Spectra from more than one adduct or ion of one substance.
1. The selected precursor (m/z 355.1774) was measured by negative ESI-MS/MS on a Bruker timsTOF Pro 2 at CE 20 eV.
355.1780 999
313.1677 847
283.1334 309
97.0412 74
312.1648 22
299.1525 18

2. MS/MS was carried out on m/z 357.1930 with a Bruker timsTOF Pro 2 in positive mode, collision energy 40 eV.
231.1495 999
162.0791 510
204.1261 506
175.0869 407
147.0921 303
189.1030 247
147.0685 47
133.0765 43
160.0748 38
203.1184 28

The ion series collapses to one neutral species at 356.1847 from 355.1774 as [M-H]-; 356.1857 from 357.1930 as [M+H]+.
FORMULA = C19H24N4O3
FRAGMENTS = from the [M-H]- precursor, 313.1677 C17H21N4O2-; 97.0412 C4H5N2O-
SMILES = O=C(Nc1cc(C)on1)C(C)Nc1ccc2c(c1)CCC(=O)N2CCC
